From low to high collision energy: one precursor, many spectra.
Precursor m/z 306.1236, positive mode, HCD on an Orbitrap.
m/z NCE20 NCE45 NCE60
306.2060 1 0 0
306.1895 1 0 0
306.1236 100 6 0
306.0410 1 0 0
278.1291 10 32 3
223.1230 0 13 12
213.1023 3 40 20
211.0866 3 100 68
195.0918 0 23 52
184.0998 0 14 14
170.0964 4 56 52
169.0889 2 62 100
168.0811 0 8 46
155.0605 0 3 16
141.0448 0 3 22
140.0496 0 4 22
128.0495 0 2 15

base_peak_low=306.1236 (C18H16N3O2+); base_peak_high=169.0889 (C12H11N+)
- What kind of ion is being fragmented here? [M+H]+
- What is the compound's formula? C18H15N3O2
- What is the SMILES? O=C(NN=Cc1ccoc1)c1cc(C2CC2)nc2ccccc12
- What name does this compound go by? 2-cyclopropyl-N'-(3-furylmethylene)quinoline-4-carbohydrazide
